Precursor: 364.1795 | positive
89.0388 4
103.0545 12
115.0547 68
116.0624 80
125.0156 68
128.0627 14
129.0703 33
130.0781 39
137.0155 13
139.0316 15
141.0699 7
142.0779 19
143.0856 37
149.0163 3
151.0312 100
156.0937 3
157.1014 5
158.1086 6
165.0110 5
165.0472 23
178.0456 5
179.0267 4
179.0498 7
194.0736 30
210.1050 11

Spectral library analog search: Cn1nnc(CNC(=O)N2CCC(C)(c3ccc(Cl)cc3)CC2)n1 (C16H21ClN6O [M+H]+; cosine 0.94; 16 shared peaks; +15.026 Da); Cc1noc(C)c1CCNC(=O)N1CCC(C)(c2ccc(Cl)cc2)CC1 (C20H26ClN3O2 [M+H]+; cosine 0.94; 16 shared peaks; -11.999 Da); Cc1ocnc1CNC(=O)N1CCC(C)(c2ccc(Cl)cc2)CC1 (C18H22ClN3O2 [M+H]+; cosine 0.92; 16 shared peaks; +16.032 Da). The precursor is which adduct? [M+H]+. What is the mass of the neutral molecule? 363.1714. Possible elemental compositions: C19H26ClN3O2 (+2.4 ppm), C15H19F2N9 (-2.5 ppm), C25H21N3 (-3.6 ppm), C16H27ClF5N (-8.2 ppm), C13H25N5O7 (-8.7 ppm); 55 CHNOPSFCl formulas within 10 ppm. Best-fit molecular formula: C19H26ClN3O2. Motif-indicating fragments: 125.0156 = chlorobenzyl. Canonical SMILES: CN1CC(CNC(=O)N2CCC(C)(c3cccc(Cl)c3)CC2)CC1=O. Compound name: 4-(3-chlorophenyl)-4-methyl-N-[(1-methyl-5-oxopyrrolidin-3-yl)methyl]piperidine-1-carboxamide. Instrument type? Bruker timsTOF Pro 2. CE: 60 eV. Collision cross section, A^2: 181.2.
